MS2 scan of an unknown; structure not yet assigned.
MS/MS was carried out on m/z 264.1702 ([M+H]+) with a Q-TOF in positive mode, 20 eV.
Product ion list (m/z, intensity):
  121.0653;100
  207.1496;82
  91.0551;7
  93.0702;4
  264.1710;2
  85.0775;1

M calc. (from [M+H]+): 264.1702 - 1.0073 = 263.1629 Da
Mass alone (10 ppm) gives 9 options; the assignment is C14H21N3O2, error -1.7 ppm, RDBE 6.
The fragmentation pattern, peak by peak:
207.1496 C12H19N2O+, loss of C2H3NO
121.0653 C8H9O+, loss of C6H13N3O
93.0702 C7H9+, loss of C7H13N3O2
91.0551 C7H7+, loss of C7H15N3O2; benzyl/tropylium
Proposed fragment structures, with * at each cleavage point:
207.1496 *N1CCN(Cc2ccccc2OC)CC1
121.0653 *Cc1ccccc1OC
93.0702 *Cc1ccccc1*
91.0551 *Cc1ccccc1*
Record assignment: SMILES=C(=O)(NC)N1CCN(Cc2ccccc2OC)CC1; formula=C14H21N3O2
